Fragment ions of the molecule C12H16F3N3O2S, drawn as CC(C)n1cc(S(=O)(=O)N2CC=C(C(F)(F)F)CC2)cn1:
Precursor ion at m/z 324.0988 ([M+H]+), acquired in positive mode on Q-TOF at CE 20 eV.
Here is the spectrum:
130.991 58 C3H3N2O2S+
132.062 31 C6H8F2N+
150.053 30 C6H7F3N+
152.068 53 C6H9F3N+
160.018 55
262.046 242 C9H10F2N3O2S+
282.052 999 C9H11F3N3O2S+
324.099 594 C12H17F3N3O2S+
CCS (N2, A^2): 167.3
